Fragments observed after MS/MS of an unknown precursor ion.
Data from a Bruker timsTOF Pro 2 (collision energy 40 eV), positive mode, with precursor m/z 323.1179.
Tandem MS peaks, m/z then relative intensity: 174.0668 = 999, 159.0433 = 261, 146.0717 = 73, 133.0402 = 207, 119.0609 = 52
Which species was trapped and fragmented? [M+H]+. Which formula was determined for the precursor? C14H19N4O3S+. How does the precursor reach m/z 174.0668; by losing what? C5H11NO2S. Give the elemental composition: C14H18N4O3S. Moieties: amide; pyrazole. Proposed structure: CC1CN(C(=O)c2c[nH]cc2-c2cnn(C)c2)CCS1(=O)=O.
